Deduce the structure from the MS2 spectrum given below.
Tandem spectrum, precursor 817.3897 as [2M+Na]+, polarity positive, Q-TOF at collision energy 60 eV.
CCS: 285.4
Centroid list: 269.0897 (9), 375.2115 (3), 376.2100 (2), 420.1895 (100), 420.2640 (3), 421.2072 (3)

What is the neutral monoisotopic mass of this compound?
397.2002
The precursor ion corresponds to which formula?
C44H54N6NaO8+
Fragment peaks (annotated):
420.1895 C22H27N3NaO4+
Which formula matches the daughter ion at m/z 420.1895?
C22H27N3NaO4+
Deduce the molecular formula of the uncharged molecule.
C22H27N3O4
Number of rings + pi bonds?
11
Which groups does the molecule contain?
carboxylic acid; amide; benzene ring; piperidine; pyrrolidine
Any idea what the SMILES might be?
O=C(O)C1CC2CCCCC2N1C(=O)C1CCN(c2nc3ccccc3o2)CC1
Which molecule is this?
1-[1-(1,3-benzoxazol-2-yl)piperidine-4-carbonyl]-octahydro-1H-indole-2-carboxylic acid
